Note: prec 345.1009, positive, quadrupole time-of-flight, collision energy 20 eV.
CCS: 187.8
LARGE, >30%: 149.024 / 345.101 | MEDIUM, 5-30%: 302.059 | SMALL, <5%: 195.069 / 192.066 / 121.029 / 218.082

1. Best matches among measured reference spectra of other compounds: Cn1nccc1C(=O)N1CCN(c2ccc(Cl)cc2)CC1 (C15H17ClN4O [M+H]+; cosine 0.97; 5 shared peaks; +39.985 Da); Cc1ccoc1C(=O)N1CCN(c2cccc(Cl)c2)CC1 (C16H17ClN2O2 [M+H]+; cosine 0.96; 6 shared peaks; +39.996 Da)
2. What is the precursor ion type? [M+H]+
3. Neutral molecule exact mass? 344.0928
4. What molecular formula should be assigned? C18H17ClN2O3
5. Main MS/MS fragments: 302.059 C16H13ClNO3+, 195.069 C10H12ClN2+, 149.024 C8H5O3+
6. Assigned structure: O=C(O)c1cccc(C(=O)N2CCN(c3cccc(Cl)c3)CC2)c1
7. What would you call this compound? 3-[4-(3-chlorophenyl)piperazine-1-carbonyl]benzoic acid
